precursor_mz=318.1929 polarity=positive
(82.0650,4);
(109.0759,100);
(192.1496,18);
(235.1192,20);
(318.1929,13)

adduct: [M+H]+
candidate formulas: C8H25ClFN9O (+0.5 ppm), C16H23N5O2 (+1.4 ppm), C16H31NOS2 (+2.9 ppm); 9 CHNOPSFCl formulas within 5 ppm
formula: C16H23N5O2
fragments: 192.1496 C11H18N3+, 109.0759 C6H9N2+, 82.0650 C5H8N+
smiles: COc1cnc(OC2CCN(Cc3cn(C)nc3C)CC2)nc1
name: 2-({1-[(1,3-dimethyl-1H-pyrazol-4-yl)methyl]piperidin-4-yl}oxy)-5-methoxypyrimidine
instrument: Orbitrap ID-X
collision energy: 15% (normalized)
